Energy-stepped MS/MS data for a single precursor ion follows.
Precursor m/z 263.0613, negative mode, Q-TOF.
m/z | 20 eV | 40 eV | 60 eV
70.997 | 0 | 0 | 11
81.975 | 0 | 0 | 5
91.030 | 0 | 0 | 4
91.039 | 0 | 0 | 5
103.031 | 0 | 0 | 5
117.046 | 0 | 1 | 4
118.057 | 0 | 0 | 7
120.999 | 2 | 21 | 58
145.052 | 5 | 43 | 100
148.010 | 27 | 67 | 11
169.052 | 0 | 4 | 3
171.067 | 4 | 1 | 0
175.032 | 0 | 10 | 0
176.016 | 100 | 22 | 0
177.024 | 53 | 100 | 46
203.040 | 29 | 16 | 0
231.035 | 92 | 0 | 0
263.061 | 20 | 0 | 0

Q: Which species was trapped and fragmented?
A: [M-H]-
Q: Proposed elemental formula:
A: C11H12N4O2S
Q: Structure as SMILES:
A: COC(=O)C(C)Sc1n[nH]c(-c2cccnc2)n1
